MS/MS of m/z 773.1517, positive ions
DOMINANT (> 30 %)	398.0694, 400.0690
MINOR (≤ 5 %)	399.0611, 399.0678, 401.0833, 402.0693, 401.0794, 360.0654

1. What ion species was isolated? [2M+Na]+
2. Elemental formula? C18H18ClN3O2S
3. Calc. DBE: 11
4. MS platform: Bruker timsTOF Pro 2
5. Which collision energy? 20 eV
6. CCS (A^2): 260.8
